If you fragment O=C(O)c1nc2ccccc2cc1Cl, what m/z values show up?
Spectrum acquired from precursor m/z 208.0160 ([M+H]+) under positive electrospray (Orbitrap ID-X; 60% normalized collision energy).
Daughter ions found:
high: 127.0417,162.0106,180.0213
mid: 126.0339,144.0445
low: 116.0496
